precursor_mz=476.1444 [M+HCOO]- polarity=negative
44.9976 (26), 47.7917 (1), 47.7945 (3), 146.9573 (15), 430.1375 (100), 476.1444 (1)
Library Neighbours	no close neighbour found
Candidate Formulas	C23H24F2NO3P (0.0 ppm), C20H25N5O2S2 (+2.9 ppm), C27H26ClNS (-2.9 ppm), C15H17F4N9O2 (+4.8 ppm); 91 CHNOPSFCl formulas within 5 ppm
Formula	C20H25N5O2S2
Fragments	430.1375 C20H24N5O2S2-
Class	Pyridines and derivatives
Smiles	O=S(=O)(c1cccs1)N1CCCC2(C1)Nc1cccnc1N=C2NC1CCCC1
Name	(Chimeric precursor selection)
Instrument	Orbitrap ID-X
Collision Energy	NCE 15%
